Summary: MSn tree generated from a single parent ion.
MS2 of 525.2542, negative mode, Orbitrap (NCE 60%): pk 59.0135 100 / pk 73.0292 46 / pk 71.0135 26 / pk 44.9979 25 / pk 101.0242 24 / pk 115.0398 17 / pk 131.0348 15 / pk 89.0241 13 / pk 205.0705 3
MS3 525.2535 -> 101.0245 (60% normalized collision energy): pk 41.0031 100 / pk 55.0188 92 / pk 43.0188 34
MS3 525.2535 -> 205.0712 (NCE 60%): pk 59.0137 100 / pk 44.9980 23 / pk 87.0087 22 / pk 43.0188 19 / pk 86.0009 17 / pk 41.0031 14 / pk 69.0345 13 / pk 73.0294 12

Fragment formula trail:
C23H41O13- -(C19H36O10)-> C4H5O3-
C23H41O13- -(C15H28O7)-> C8H13O6-
ADDUCT	[M+HCOO]-
FORMULA	C22H40O11
SMILES	CC(=CCCC(C)(C)O)CCOC1OC(COC2OC(C)C(O)C(O)C2O)C(O)C(O)C1O
